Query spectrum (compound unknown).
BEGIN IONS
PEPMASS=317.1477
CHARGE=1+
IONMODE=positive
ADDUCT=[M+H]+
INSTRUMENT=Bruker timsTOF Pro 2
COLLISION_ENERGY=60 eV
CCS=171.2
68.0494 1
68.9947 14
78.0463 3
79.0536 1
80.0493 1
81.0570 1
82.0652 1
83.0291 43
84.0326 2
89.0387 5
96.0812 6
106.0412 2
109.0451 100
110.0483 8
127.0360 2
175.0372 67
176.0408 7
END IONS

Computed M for [M+H]+: 317.1477 - 1.0073 = 316.1404
Formula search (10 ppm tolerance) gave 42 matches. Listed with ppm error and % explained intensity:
C10H17FN8O3 -1.1 ppm, 95%
C15H19F3N2O2 +1.8 ppm, 100%
C15H22F2N2OS -5.3 ppm, 95%
C18H18F2N2O +5.4 ppm, 92%
Under C15H19F3N2O2, m/z 68.9947 reads as CF3+; under C10H17FN8O3 it has no valid formula.
C15H19F3N2O2 explains the most fragment signal, so it is taken as the formula (+1.8 ppm, 6 rings plus double bonds).
Subformula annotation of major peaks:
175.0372 C8H6F3O+, loss of C7H14N2O
96.0812 C6H10N+, loss of C9H10F3NO2
89.0387 C7H5+, loss of C8H15F3N2O2
78.0463 C6H6+, loss of C9H14F3N2O2
68.9947 CF3+, loss of C14H20N2O2
Structure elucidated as NC(=O)CC1CCCN(Cc2cccc(OC(F)(F)F)c2)C1; its formula is C15H19F3N2O2.
